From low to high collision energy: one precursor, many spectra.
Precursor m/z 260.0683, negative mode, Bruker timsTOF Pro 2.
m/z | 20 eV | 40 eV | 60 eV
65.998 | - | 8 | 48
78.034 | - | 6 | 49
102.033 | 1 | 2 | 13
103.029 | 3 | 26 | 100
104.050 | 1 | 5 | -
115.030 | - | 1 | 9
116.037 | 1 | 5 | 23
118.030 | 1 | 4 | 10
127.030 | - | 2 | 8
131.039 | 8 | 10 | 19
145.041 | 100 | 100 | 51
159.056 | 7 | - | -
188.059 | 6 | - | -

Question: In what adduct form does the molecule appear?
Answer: [M-H]-
Question: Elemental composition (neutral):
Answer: C12H11N3O4
Question: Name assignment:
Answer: 2-{N-methyl-1-[5-(pyridin-4-yl)-1,2-oxazol-3-yl]formamido}acetic acid
Question: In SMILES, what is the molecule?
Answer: CN(CC(=O)O)C(=O)c1cc(-c2ccncc2)on1
